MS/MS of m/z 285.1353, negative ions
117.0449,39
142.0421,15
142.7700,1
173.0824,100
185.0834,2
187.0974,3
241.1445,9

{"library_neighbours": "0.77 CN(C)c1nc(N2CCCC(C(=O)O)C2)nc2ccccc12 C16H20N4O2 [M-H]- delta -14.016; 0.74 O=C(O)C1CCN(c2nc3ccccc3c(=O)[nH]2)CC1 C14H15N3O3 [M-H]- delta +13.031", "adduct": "[M-H]-", "neutral_mass": "286.1430", "candidate_formulas": "C11H23FO7 (-0.7 ppm), C12H22ClF3N2 (+0.8 ppm), C15H18N4O2 (-1.4 ppm), C7H20ClFN8O (-2.4 ppm), C12H24F2O3S (+4.0 ppm); 23 CHNOPSFCl formulas within 10 ppm", "formula": "C15H18N4O2", "precursor_ion": "C15H17N4O2-", "fragments": "241.1445 C14H17N4-, 173.0824 C9H9N4-, 142.0421 C8H4N3-", "smiles": "CNc1nc(N2CCCC(C(=O)O)C2)nc2ccccc12", "instrument": "Bruker timsTOF Pro 2", "collision_energy": "40 eV", "ccs": "240.7"}
